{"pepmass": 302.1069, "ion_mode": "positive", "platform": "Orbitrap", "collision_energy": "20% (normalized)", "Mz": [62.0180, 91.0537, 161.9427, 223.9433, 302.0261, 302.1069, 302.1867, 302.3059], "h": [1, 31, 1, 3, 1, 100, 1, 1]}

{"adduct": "[M+H]+", "formula": "C14H15N5OS", "smiles": "Nc1ncn(Cc2ccccc2)c2nc(SCCO)nc1-2"}
